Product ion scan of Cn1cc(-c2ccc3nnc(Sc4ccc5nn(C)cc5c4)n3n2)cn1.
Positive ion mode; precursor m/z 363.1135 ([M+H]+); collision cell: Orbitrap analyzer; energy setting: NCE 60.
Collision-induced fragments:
mz[68.9794]=13 / mz[95.9903]=23 / mz[116.0497]=3 C8H6N+ / mz[119.0605]=23 C7H7N2+ / mz[122.0061]=4 / mz[131.0606]=11 C8H7N2+ / mz[132.0683]=66 C8H8N2+ / mz[136.0218]=9 / mz[159.0668]=18 / mz[163.0327]=65 C8H7N2S+ / mz[201.0663]=100
